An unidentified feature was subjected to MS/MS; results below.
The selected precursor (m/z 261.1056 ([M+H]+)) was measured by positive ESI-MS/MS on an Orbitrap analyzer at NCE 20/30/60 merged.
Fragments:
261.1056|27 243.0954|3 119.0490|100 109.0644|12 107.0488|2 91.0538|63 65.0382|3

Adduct [M+H]+ -> M = 261.1056 - 1.0073 = 260.0983 Da
Taking C14H16N2OS from the 11 candidates at 5 ppm (0.0 ppm error, RDBE 8).
Main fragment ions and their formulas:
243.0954 C14H15N2S+, loss of water (H2O)
119.0490 C8H7O+, loss of C6H10N2S
91.0538 C7H7+, loss of C7H10N2OS
Substructure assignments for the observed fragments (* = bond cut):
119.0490 *C(=O)c1ccccc1C
91.0538 *c1ccccc1C
We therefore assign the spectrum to c1cccc(C)c1C(=O)Nc1ncc(C(C)C)s1, a compound of formula C14H16N2OS.
